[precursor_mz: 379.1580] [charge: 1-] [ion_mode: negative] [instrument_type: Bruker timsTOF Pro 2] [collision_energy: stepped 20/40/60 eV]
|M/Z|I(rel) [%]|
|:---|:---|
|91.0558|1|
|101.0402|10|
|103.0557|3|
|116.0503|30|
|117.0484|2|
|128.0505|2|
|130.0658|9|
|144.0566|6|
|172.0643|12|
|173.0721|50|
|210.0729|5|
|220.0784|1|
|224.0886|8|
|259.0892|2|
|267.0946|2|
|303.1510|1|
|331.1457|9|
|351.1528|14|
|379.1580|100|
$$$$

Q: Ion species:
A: [M-H]-
Q: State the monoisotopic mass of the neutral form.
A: 380.1649
Q: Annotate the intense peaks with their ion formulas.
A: 130.0658 C9H8N-; 116.0503 C8H6N-; 101.0402 C8H5-
Q: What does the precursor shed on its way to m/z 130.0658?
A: C12H12FN3O2
Q: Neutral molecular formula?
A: C21H21FN4O2
Q: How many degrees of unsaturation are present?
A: 13
Q: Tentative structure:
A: O=C(Cn1cc(-c2ccccc2)nn1)NC1(c2cccc(F)c2)CCOCC1
